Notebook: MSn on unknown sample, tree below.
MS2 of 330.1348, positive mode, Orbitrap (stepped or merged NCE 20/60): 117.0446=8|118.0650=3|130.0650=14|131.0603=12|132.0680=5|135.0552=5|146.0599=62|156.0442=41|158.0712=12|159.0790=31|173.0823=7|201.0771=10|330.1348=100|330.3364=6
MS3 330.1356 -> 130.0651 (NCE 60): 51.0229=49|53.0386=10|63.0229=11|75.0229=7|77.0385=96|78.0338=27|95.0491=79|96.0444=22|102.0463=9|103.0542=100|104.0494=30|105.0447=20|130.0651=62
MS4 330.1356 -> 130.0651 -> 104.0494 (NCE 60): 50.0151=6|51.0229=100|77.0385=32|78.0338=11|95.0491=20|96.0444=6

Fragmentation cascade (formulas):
C19H16N5O+ -(C10H8N4O)-> C9H8N+ -(C2H2)-> C7H6N+
Q: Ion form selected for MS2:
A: [M+H]+
Q: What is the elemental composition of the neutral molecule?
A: C19H15N5O
Q: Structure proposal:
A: c1ccc2c(C(=O)NCc3ccnc(-n4ccnc4)c3)cncc2c1
